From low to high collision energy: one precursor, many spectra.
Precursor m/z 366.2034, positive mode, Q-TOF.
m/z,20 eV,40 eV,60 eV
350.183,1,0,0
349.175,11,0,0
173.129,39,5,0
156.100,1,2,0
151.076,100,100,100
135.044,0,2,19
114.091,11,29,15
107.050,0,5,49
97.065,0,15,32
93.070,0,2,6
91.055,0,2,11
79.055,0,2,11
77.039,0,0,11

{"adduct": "[M+NH4]+", "formula": "C19H20N6O", "smiles": "O=C(NC1CCN(c2ncccn2)CC1)c1cnn(-c2ccccc2)c1"}
